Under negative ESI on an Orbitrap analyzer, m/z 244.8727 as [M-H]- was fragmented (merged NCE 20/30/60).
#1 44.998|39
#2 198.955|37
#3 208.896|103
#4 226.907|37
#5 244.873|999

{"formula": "C6H2Cl4O2", "precursor_ion": "C6HCl4O2-", "smiles": "Oc1c(O)c(Cl)c(Cl)c(Cl)c1Cl", "name": "Tetrachlorocatechol"}
